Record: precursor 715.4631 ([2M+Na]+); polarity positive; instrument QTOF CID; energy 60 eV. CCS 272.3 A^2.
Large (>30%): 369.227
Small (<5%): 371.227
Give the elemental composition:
C19H30N4O2
Assign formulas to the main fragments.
369.227 C19H30N4NaO2+
